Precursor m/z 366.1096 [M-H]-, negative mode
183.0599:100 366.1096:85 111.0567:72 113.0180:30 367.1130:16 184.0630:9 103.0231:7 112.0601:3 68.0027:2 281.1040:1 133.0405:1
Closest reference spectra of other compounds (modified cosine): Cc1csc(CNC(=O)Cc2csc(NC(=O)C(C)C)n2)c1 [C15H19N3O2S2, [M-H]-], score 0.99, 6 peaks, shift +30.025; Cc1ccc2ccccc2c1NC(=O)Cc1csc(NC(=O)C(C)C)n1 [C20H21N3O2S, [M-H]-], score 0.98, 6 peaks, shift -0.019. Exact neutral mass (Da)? 367.1166. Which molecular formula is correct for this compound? C17H19F2N3O2S. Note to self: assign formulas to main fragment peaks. 183.0599 C8H11N2OS-, 113.0180 C4H5N2S-. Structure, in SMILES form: CC(C)C(=O)Nc1nc(CC(=O)NC(C)c2ccc(F)cc2F)cs1. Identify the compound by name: N-[4-({[1-(2,4-difluorophenyl)ethyl]carbamoyl}methyl)-1,3-thiazol-2-yl]-2-methylpropanamide. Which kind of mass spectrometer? Bruker timsTOF Pro 2. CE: stepped 20/40/60 eV. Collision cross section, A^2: 184.8.
